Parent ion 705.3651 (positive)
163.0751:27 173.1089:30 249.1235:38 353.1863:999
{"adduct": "[2M+H]+", "neutral_mass": "352.1787", "formula": "C21H24N2O3", "fragments": "353.1863 C21H25N2O3+; 249.1235 C13H17N2O3+; 173.1089 C11H13N2+", "groups": "amide; lactam; methoxy; benzene ring", "smiles": "COc1c(C)cc(C(=O)N2CCNC(=O)CC2c2ccccc2)cc1C", "name": "1-(4-methoxy-3,5-dimethylbenzoyl)-7-phenyl-1,4-diazepan-5-one", "instrument": "Bruker timsTOF Pro 2", "collision_energy": "20 eV", "ccs": "264.9"}
